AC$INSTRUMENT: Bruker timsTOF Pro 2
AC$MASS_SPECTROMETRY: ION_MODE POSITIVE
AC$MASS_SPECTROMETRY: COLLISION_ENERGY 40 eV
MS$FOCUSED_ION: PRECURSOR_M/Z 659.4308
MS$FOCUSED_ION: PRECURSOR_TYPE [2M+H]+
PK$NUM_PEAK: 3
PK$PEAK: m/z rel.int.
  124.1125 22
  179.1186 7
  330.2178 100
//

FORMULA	C19H27N3O2
FRAGMENTS	330.2178 C19H28N3O2+, 179.1186 C10H15N2O+, 124.1125 C8H14N+
SMILES	Cc1cc(NC(=O)C2CC3CCCCC3N2)ccc1C(=O)N(C)C
